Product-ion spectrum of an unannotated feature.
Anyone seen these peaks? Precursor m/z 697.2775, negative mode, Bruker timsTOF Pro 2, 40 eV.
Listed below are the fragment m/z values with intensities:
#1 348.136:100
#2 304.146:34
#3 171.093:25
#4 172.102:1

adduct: [2M-H]-
formula: C20H19N3O3
smiles: Cc1cccc(-n2ncc(C(=O)Nc3cccc(C(=O)O)c3C)c2C)c1
name: 2-methyl-3-[5-methyl-1-(3-methylphenyl)-1H-pyrazole-4-amido]benzoic acid
